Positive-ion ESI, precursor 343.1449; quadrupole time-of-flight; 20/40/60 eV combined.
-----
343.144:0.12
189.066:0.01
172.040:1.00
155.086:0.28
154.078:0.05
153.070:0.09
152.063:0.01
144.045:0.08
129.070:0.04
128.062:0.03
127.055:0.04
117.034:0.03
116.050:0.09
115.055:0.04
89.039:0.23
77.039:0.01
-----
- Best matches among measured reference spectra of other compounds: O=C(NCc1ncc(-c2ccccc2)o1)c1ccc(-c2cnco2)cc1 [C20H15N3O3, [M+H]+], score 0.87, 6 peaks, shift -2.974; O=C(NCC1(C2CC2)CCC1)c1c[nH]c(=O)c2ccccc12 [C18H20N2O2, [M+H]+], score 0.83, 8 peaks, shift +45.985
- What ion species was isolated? [M+H]+
- Which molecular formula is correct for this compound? C22H18N2O2
- Fragment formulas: 172.040 C10H6NO2+, 155.086 C12H11+, 153.070 C12H9+, 116.050 C8H6N+, 89.039 C7H5+
- Which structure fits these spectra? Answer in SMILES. O=C(NCCc1cccc2ccccc12)c1ccc(-c2cnco2)cc1
